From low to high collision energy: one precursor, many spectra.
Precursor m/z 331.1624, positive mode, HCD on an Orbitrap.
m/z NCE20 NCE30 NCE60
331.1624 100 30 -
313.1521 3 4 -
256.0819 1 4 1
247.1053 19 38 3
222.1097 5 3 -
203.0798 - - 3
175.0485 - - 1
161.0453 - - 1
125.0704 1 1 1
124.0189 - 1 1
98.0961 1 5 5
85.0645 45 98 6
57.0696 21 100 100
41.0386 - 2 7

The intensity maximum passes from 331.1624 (C16H22F3N2O2+) at low energy to 57.0696 (C4H9+) at high energy.
- State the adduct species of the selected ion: [M+H]+
- Top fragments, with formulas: 247.1053 C11H14F3N2O+; 85.0645 C5H9O+; 57.0696 C4H9+
- Candidate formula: C16H21F3N2O2
- Please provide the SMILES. CC(C)CC(=O)Nc1cc(C(F)(F)F)ccc1N1CCOCC1
- Compound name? 3-methyl-N-[2-morpholin-4-yl-5-(trifluoromethyl)phenyl]butanamide
